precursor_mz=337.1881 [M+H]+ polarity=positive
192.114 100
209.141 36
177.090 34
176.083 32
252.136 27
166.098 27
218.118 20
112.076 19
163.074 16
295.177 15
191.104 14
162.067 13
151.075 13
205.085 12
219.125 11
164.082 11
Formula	C16H24N4O4
Fragments	112.076 C6H10NO+
Smiles	COc1ccc(NC(=O)C(C)OC)c(N2CCN(C(C)=O)CC2)n1
Instrument	Bruker timsTOF Pro 2
Collision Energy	40 eV
